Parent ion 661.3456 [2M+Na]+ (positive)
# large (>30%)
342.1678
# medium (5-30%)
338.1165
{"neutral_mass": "319.1784", "formula": "C18H25NO4", "fragments": "342.1678 C18H25NNaO4+", "rdbe": "7", "instrument": "Bruker timsTOF Pro 2", "collision_energy": "20 eV", "ccs": "247.7"}
